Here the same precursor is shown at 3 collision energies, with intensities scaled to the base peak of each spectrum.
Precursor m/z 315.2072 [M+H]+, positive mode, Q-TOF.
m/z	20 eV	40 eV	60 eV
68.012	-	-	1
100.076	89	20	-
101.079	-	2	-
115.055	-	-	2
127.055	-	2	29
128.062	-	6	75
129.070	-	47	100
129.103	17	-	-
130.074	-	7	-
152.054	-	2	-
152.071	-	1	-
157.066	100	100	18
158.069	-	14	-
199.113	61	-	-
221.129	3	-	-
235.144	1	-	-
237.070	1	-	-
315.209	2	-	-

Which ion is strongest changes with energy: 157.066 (C11H9O+) at the low end, 129.070 (C10H9+) at the high end.
- Peak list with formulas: 199.113 C14H15O+, 157.066 C11H9O+, 129.103 C6H13N2O+, 129.070 C10H9+, 128.062 C10H8+, 127.055 C10H7+, 100.076 C5H10NO+
- Formula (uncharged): C19H26N2O2
- Predicted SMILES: CC(C)Oc1ccc2ccccc2c1CNC(=O)N(C)C(C)C
- Substance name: 3-methyl-3-(propan-2-yl)-1-{[2-(propan-2-yloxy)naphthalen-1-yl]methyl}urea
